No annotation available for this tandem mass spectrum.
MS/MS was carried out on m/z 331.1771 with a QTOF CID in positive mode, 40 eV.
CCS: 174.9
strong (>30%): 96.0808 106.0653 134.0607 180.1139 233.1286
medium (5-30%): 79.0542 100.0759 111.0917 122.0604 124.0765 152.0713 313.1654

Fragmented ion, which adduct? [M+H]+. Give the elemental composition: C17H22N4O3. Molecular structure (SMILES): Cc1ccc(CC(=O)N2CCCC(O)(Cc3nc(C)no3)C2)cn1.
